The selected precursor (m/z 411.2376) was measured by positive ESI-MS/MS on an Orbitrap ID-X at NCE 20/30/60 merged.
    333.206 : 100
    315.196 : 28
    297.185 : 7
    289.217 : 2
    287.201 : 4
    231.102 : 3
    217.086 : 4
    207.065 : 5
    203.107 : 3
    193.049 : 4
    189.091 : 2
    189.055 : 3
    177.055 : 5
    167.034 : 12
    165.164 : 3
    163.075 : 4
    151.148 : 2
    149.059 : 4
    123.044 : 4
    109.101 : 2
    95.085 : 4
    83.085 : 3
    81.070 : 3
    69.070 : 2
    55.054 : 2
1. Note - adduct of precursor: [M+H]+
2. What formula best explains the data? C22H34O7
3. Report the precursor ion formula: C22H35O7+
4. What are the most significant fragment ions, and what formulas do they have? 333.206 C20H29O4+, 315.196 C20H27O3+, 297.185 C20H25O2+, 207.065 C11H11O4+, 167.034 C8H7O4+
5. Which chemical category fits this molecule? Lipids and lipid-like molecules > Fatty Acyls > Fatty alcohols
6. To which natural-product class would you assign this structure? Shikimates and Phenylpropanoids; Phenolic acids (C6-C1)
7. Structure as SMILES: CC(=O)OC(CCCCCCCCCC(C)O)Cc1cc(O)cc(O)c1C(=O)O
8. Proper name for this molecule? 2-[(2R,12S)-2-acetyloxy-12-hydroxytridecyl]-4,6-dihydroxybenzoic acid
